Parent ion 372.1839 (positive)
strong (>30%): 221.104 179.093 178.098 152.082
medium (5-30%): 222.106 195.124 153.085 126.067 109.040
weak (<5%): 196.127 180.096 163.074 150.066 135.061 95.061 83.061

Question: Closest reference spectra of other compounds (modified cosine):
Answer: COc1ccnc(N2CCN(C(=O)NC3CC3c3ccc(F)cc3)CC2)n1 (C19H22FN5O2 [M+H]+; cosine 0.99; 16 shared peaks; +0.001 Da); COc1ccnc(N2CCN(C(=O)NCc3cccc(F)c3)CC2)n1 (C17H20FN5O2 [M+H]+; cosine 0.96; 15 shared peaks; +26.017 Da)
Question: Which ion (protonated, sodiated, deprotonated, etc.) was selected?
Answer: [M+H]+
Question: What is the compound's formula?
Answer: C19H22FN5O2
Question: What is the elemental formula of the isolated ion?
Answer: C19H23FN5O2+
Question: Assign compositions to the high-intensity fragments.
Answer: 221.104 C10H13N4O2+, 195.124 C9H15N4O+, 179.093 C8H11N4O+, 178.098 C9H12N3O+, 152.082 C7H10N3O+
Question: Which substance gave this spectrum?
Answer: N-[(1R,2S)-2-(3-fluorophenyl)cyclopropyl]-4-(4-methoxypyrimidin-2-yl)piperazine-1-carboxamide
Question: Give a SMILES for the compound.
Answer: COc1ccnc(N2CCN(C(=O)NC3CC3c3cccc(F)c3)CC2)n1
Question: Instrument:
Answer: Bruker timsTOF Pro 2
Question: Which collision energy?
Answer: 40 eV
Question: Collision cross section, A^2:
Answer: 180.4
